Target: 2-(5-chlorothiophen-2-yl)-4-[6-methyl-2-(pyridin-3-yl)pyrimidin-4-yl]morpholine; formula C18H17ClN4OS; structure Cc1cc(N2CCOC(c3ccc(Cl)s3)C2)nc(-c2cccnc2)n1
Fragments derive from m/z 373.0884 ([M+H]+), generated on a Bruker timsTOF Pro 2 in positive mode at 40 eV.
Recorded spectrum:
>30%	373.0892 [C18H18ClN4OS+]	199.0983 [C11H11N4+]	225.1141 [C13H13N4+]	170.0718 [C10H8N3+]
5-30%	261.0902	213.1137 [C12H13N4+]	186.0966	172.0872 [C10H10N3+]
CCS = 191.1
